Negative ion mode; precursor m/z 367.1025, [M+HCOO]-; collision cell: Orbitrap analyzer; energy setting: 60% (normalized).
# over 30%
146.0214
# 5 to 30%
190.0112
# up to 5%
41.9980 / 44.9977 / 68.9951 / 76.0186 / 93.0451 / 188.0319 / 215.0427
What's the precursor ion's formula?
C16H14F3N4O3-
Identify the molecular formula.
C15H13F3N4O
double_bond_equivalents:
10
What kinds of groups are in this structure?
amide, pyridine, trifluoromethyl
Compound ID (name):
N-[1-(pyridin-2-yl)azetidin-3-yl]-6-(trifluoromethyl)pyridine-3-carboxamide
Proposed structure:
O=C(NC1CN(c2ccccn2)C1)c1ccc(C(F)(F)F)nc1
